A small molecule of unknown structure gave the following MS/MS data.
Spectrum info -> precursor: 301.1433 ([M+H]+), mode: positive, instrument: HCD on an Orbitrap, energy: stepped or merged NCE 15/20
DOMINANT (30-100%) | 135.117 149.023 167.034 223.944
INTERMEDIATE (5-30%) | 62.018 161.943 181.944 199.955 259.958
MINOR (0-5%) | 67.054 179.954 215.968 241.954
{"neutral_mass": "300.1362", "precursor_ion": "C18H21O4+", "fragments": "167.034 C8H7O4+; 149.023 C8H5O3+; 135.117 C10H15+", "formula": "C18H20O4", "rdbe": "9", "groups": "carboxylic acid, ester, benzene ring", "smiles": "C12CCCC1C1CC(OC(=O)c3ccccc3C(=O)O)C2C1"}
